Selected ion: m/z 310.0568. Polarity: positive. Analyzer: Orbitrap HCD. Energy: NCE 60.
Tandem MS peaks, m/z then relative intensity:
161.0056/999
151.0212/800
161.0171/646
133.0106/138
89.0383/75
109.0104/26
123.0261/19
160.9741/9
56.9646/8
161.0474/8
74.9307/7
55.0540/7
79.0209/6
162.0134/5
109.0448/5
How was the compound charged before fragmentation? [M+H]+. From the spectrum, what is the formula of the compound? C14H15NO3S2. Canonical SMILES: CS(=O)(=O)C1CCN(C(=O)c2ccc3sccc3c2)C1.
